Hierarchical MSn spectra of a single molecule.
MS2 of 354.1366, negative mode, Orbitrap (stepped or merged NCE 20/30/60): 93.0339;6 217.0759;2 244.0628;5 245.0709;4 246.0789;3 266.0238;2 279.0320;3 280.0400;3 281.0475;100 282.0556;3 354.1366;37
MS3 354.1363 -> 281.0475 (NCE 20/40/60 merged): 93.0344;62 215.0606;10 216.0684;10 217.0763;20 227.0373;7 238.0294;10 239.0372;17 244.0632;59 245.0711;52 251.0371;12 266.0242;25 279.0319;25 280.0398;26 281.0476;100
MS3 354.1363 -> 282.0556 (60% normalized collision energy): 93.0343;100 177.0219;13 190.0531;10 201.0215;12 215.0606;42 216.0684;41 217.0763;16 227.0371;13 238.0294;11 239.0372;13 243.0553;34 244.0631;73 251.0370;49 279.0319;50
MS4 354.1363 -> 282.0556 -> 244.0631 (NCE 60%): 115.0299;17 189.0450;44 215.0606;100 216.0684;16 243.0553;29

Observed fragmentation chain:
C20H21ClN3O- -(C4H11N)-> C16H10ClN2O-
C20H21ClN3O- -(C4H10N)-> C16H11ClN2O- -(ClH3)-> C16H8N2O-
Which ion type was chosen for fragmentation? [M-H]-. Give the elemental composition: C20H22ClN3O. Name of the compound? amodiaquine. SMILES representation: CCN(CC)Cc1cc(Nc2ccnc3cc(Cl)ccc23)ccc1O.
